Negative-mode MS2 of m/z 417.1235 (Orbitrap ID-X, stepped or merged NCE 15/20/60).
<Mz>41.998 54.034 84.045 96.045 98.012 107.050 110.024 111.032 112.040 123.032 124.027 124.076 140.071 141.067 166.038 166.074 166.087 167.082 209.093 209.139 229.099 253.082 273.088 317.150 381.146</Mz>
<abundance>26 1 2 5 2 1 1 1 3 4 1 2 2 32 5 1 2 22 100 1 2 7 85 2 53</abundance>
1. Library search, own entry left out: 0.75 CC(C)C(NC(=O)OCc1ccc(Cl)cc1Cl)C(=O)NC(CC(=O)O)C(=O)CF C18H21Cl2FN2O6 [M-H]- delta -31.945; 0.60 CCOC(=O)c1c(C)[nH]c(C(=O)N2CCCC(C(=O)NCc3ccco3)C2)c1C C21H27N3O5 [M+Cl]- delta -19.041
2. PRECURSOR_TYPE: [M+Cl]-
3. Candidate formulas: C18H23FN2O6 (+0.2 ppm), C14H27F5N2S2 (+1.4 ppm), C14H27F4O5P (+2.3 ppm), C21H22F4O2 (-3.9 ppm); 54 CHNOPSFCl formulas within 5 ppm
4. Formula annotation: C18H23FN2O6
5. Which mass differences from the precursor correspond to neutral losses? ClH (hydrogen chloride) to 381.146
6. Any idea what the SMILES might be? O(Cc1ccccc1)C(=O)NC(C(=O)NC(CC(=O)O)C(=O)CF)C(C)C
